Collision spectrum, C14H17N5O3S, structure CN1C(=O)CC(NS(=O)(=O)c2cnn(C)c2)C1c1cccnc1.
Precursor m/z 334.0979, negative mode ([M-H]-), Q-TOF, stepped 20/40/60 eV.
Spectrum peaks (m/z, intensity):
77.9641 = 0.34 <NO2S->, 79.9792 = 0.04 <H2NO2S->, 81.0452 = 0.21 <C4H5N2->, 118.9911 = 0.04, 145.0073 = 0.07 <C4H5N2O2S->
160.0187 = 0.79 <C4H6N3O2S->, 234.0831 = 0.03 <C10H12N5S->, 334.0984 = 1.00 <C14H16N5O3S->
Collision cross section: 191.1
